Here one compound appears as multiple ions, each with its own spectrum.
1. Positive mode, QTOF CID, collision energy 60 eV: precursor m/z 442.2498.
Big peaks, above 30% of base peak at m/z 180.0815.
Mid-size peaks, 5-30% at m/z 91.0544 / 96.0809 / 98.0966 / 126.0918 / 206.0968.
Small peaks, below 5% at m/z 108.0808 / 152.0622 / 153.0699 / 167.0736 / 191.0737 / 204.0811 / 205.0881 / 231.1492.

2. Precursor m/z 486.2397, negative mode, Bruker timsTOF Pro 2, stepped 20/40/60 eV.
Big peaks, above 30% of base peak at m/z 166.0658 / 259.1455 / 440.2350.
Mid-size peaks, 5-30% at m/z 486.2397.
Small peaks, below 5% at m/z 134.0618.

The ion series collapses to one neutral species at 441.2425 from 442.2498 as [M+H]+, 441.2415 from 486.2397 as [M+HCOO]-.
Which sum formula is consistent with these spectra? C28H31N3O2. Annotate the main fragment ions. from the [M+H]+ precursor, 206.0968 C15H12N+, 180.0815 C13H10N+, 126.0918 C7H12NO+, 98.0966 C6H12N+, 91.0544 C7H7+. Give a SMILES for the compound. O=C(NCc1ccccc1)C1CCN(CC(O)Cn2c3ccccc3c3ccccc32)CC1.
